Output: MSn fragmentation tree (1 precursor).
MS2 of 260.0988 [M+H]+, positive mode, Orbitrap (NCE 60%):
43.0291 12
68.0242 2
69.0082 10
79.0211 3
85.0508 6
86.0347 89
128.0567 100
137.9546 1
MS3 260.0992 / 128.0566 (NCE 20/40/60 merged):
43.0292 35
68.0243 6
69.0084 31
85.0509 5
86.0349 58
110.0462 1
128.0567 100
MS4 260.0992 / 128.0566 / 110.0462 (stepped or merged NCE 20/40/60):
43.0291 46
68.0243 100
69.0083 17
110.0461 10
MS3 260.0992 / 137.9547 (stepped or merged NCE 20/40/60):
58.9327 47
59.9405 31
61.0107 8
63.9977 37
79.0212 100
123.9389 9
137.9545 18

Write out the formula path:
C8H14N5O5+, minus C5H8O4 gives C3H6N5O+, minus H2O gives C3H4N5+
Formula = C8H13N5O5
Name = 6-Amino-5-azacytidine
Smiles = OC1C(O)C(CO)OC1n1c(N)nc(N)nc1=O
